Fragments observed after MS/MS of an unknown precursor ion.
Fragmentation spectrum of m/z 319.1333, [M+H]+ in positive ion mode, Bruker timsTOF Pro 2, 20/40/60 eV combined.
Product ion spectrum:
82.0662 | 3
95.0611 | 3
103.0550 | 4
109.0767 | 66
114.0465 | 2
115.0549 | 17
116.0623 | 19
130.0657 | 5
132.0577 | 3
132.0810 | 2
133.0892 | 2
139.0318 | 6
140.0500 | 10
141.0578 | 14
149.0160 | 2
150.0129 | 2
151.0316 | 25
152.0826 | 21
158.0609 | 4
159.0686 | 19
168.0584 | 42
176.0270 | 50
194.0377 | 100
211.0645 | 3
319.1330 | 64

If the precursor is [M+H]+, then M = 319.1333 - 1.0073 = 318.1260 Da.
Mass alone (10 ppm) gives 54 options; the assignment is C16H19ClN4O, error +4.0 ppm, RDBE 9.
Candidate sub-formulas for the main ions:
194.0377 C10H9ClNO+, loss of C6H11N3
176.0270 C10H7ClN+, loss of C6H13N3O
168.0584 C9H11ClN+, loss of C7H9N3O
151.0316 C9H8Cl+, loss of C7H12N4O
109.0767 C6H9N2+, loss of C10H11ClN2O
Likely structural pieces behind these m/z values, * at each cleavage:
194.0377 *C(=O)N1CCc2cc(Cl)ccc2C1
168.0584 *N1CCc2cc(Cl)ccc2C1
151.0316 *CCc1cc(Cl)ccc1C*
109.0767 *CCc1ccnn1C
So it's n1ccc(CCNC(=O)N2CCc3cc(Cl)ccc3C2)n1C, which fits C16H19ClN4O.
